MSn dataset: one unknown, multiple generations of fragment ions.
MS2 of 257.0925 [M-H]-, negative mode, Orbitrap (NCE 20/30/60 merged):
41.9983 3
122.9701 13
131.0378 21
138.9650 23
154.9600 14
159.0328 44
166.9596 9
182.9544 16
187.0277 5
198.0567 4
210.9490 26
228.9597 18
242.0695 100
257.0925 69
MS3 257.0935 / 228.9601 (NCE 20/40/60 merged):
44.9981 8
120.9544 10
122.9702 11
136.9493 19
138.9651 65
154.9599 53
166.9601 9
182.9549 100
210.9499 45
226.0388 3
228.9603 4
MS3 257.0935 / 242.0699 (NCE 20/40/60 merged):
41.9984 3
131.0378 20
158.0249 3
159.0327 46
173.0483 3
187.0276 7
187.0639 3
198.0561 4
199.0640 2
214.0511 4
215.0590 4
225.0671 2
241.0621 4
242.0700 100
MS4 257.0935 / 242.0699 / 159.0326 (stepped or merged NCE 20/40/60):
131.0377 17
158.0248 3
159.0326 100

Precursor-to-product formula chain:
C14H13N2O3-, minus CH3 gives C13H10N2O3-, minus C4H5NO gives C9H5NO2-
Formula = C14H14N2O3
Smiles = COc1ccc2[nH]c(=O)c(C(=O)NC3CC3)cc2c1
